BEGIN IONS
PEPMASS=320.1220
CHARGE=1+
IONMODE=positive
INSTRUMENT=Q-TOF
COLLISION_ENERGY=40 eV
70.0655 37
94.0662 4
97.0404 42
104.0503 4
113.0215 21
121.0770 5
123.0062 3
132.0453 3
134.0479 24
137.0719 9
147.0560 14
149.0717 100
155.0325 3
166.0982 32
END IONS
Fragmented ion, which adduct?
[M+H]+
Give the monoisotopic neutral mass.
319.1144
Best-fit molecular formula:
C13H16F3N3O3
Characteristic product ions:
70.0655 = pyrrolinium (proline/pyrrolidine immonium)
Number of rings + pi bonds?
6
Which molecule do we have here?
4,4,4-trifluoro-1-[2-(6-hydroxypyridazin-3-yl)pyrrolidin-1-yl]-3-methoxybutan-1-one
Connectivity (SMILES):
COC(CC(=O)N1CCCC1c1ccc(O)nn1)C(F)(F)F
